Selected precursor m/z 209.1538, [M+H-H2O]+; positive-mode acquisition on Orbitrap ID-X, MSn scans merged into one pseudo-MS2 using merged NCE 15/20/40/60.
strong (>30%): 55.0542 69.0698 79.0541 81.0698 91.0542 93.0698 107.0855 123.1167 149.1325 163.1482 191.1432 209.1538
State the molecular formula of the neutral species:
C13H22O3
In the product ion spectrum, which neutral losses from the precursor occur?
H2O (water) to 191.1432, CH2O2 (formic acid (or H2O + CO)) to 163.1482
Metabolite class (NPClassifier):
Polyketides > Miscellaneous polyketides > Miscellaneous polyketides
functional_groups:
lactone; alcohol
Top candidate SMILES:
CCC(C)(O)CCCCCC1C=CC(=O)O1
Chemical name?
(2S)-2-(6-hydroxy-6-methyloctyl)-2H-furan-5-one
Isolated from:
Streptomyces koyangensis, Streptomyces albidoflavus
